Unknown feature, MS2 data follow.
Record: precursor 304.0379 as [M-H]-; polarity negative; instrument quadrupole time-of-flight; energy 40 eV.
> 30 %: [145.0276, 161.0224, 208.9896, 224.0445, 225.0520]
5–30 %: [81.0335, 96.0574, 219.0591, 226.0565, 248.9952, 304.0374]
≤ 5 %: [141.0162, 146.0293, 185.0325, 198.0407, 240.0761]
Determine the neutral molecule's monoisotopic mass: 305.0446. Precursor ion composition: C11H9F3N3O2S-. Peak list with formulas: 208.9896 C7H4F3O2S-; 145.0276 C7H4F3-. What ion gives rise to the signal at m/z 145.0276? C7H4F3-. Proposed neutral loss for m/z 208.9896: C4H5N3. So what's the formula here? C11H10F3N3O2S. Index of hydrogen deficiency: 7. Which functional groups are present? sulfonamide; benzene ring; pyrazole; trifluoromethyl. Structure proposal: Cn1ccc(NS(=O)(=O)c2ccc(C(F)(F)F)cc2)n1. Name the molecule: N-(1-methyl-1H-pyrazol-3-yl)-4-(trifluoromethyl)benzene-1-sulfonamide.
